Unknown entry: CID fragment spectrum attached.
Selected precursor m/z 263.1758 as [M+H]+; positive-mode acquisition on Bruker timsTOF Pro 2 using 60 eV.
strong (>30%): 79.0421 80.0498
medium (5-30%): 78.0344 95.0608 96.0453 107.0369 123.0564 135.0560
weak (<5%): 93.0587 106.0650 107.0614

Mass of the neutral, [M+H]+ basis: 263.1758 - 1.0073 = 262.1685 Da
Against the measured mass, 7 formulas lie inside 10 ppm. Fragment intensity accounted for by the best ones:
C8H22N8S -1.1 ppm, 76%
C15H22N2O2 +1.5 ppm, 100%
C10H23ClN6 +4.8 ppm, 14%
C13H27O3P -4.8 ppm, 10%
C8H19FN8O +7.4 ppm, 83%
Consensus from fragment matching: C15H22N2O2 (+1.5 ppm error, RDBE 6).
Main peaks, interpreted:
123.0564 C6H7N2O+, loss of C9H16O
96.0453 C5H6NO+, loss of C10H17NO
95.0608 C5H7N2+, loss of C10H16O2
80.0498 C5H6N+, loss of C10H17NO2
79.0421 C5H5N+, loss of C10H18NO2
Possible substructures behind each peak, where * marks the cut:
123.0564 *NC(=O)c1ccncc1
96.0453 *NCC1CCOC1*
80.0498 *c1ccncc1
79.0421 *c1ccncc1
Result: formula C15H22N2O2, SMILES c1cnccc1C(=O)NCC1CCOC1C(C)(C)C
